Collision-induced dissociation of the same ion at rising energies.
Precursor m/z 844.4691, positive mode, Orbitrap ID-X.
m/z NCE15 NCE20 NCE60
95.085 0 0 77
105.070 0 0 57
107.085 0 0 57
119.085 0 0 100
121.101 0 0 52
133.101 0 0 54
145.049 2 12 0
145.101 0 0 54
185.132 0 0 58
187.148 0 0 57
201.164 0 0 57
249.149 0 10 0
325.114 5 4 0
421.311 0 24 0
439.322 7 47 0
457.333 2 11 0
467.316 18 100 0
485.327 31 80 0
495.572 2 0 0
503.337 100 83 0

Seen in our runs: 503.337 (C30H47O6+) tops the low-energy scan, 119.085 (C9H11+) tops the high-energy scan.
Q: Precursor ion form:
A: [M+NH4]+
Q: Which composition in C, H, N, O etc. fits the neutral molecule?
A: C42H66O16
Q: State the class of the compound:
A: Prenol lipids / Triterpenoids
Q: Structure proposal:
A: CC1(C)CCC2(C(=O)OC3OC(COC4OC(CO)C(O)C(O)C4O)C(O)C(O)C3O)CCC3(C)C(=CCC4C5(C)CCC(O)C(C)(C(=O)O)C5CCC43C)C2C1O
